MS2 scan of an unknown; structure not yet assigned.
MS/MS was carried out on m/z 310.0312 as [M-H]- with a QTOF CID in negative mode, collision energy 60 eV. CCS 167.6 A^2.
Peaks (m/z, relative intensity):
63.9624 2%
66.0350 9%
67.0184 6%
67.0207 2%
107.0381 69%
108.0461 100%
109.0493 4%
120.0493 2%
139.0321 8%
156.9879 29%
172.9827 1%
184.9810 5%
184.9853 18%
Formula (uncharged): C14H14ClNO3S. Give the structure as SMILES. Cc1cc(S(=O)(=O)Nc2cccc(O)c2)c(C)cc1Cl.
